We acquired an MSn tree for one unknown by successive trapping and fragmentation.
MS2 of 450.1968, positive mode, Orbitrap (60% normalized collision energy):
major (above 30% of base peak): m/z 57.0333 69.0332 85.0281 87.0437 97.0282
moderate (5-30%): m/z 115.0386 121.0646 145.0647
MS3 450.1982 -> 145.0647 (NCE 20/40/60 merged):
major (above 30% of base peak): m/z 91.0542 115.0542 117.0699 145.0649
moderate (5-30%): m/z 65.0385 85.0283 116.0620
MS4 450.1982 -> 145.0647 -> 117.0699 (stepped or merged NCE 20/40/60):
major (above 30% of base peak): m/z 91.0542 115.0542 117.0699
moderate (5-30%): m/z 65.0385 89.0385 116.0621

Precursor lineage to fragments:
C19H32NO11+ -(C9H23NO10)-> C10H9O+ -(CO)-> C9H9+
Adduct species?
[M+NH4]+
Proposed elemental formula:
C19H28O11
From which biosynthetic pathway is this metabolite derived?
Shikimates and Phenylpropanoids > Phenylethanoids (C6-C2)
Suggested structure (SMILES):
OCC1OC(OCCc2ccc(O)cc2)C(OC2OCC(O)(CO)C2O)C(O)C1O
Compound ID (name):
Darendoside A
Natural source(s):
Scutellaria orientalis, Ajuga decumbens
